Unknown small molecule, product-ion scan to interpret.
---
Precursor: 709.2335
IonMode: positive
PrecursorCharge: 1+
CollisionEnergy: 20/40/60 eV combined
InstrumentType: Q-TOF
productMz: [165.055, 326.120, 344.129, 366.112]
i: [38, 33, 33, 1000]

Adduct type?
[2M+Na]+
Chemical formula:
C19H18FNO4
Which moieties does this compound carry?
carboxylic acid, amide, methoxy, benzene ring, aryl fluoride
Best-matching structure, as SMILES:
COc1ccc(CNC(=O)C2CC2c2cccc(F)c2)cc1C(=O)O
Name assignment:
5-({[2-(3-fluorophenyl)cyclopropyl]formamido}methyl)-2-methoxybenzoic acid
